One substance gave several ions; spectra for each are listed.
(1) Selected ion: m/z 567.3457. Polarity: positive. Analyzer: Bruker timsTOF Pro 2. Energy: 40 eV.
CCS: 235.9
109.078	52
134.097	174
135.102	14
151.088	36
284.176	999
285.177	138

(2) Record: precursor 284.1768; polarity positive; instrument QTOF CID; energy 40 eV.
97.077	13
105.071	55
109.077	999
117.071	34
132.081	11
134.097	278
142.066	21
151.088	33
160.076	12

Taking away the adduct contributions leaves 283.1692 from 567.3457 as [2M+H]+, 283.1695 from 284.1768 as [M+H]+.
1. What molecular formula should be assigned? C17H21N3O
2. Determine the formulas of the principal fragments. from the [2M+H]+ precursor, 284.176 C17H22N3O+; 151.088 C8H11N2O+; 134.097 C9H12N+; 109.078 C6H9N2+
3. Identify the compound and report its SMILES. c1cccc2c1CN(C(=O)CCc1c(C)n[nH]c1C)CC2
